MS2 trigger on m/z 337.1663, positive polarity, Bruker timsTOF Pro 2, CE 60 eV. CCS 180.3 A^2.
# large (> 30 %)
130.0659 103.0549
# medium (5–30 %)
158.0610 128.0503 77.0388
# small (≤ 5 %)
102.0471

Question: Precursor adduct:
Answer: [M+H]+
Question: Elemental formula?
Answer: C19H20N4O2
Question: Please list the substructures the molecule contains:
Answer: amide, benzene ring, indole, pyrrolidine
Question: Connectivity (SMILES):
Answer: Cn1ccc2c(C(=O)N3CCCC3c3noc(C4CC4)n3)cccc21
Question: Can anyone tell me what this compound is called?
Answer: 4-[2-(5-cyclopropyl-1,2,4-oxadiazol-3-yl)pyrrolidine-1-carbonyl]-1-methyl-1H-indole
